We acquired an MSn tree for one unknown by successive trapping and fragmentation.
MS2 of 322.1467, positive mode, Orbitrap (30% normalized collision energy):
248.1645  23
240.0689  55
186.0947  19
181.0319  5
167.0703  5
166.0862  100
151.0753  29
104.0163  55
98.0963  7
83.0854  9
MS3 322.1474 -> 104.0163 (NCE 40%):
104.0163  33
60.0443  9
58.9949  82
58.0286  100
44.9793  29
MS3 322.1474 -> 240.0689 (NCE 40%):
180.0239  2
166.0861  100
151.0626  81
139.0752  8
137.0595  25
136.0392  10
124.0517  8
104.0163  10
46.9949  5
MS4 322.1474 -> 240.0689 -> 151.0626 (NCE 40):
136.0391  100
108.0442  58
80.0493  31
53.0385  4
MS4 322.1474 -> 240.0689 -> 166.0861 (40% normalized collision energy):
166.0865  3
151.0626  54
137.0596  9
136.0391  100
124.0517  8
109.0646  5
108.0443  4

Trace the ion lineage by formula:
C17H24NO3S+ -(C14H18O2)-> C3H6NOS+
C17H24NO3S+ -(C6H10)-> C11H14NO3S+ -(C2H2OS)-> C9H12NO2+
What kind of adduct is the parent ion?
[M+H]+
Formula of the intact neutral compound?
C17H23NO3S
Structure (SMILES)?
COc1ccc(OC)c(C2SCC(=O)N2C2CCCCC2)c1
